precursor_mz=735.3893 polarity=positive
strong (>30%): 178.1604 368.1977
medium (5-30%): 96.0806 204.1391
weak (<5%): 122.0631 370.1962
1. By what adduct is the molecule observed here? [2M+H]+
2. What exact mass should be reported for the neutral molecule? 367.1896
3. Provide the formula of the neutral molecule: C21H25N3O3
4. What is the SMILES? Cc1cc(C(=O)Nc2ccc3c(c2)NC(=O)CO3)c(C)n1C1CCCCC1
5. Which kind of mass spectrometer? Bruker timsTOF Pro 2
6. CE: stepped 20/40/60 eV
7. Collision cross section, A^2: 279.5
